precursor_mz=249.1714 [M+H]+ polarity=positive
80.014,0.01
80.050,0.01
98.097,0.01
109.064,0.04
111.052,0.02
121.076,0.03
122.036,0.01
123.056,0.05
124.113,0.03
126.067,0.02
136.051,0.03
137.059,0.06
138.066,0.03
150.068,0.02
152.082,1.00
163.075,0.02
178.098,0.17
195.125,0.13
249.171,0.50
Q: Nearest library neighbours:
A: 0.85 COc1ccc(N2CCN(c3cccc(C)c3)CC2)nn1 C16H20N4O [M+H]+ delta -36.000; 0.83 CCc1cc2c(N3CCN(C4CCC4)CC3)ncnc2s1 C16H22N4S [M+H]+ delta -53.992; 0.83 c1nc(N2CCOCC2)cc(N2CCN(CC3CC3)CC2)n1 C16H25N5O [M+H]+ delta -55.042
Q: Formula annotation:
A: C13H20N4O
Q: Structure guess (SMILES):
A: COc1ccc(N2CCN(CC3CC3)CC2)nn1
Q: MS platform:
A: Bruker timsTOF Pro 2
Q: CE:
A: stepped 20/40/60 eV
Q: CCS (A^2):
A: 157.9
